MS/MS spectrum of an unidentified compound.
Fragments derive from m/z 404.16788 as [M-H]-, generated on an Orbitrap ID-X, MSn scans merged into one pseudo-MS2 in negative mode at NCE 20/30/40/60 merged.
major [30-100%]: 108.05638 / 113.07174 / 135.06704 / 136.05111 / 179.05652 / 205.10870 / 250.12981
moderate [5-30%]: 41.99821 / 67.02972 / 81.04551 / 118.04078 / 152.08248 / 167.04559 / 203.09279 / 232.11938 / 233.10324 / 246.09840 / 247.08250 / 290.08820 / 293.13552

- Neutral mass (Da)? 405.1761
- Elemental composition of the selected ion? C17H22N7O5-
- For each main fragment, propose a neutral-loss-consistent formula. 293.13552 C12H17N6O3-, 250.12981 C11H16N5O2-, 179.05652 C7H7N4O2-, 136.05111 C6H6N3O-, 135.06704 C6H7N4-, 113.07174 C5H9N2O-, 108.05638 C5H6N3-, 41.99821 CNO-
- What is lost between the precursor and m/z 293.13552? C5H5NO2
- What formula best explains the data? C17H23N7O5
- Chemical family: Amino acids, peptides, and analogues
- SMILES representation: CN1C(=O)CC(C(=O)NC(Cc2cnc[nH]2)C(=O)N2CCCC2C(N)=O)NC1=O
- What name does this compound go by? Taltirelin
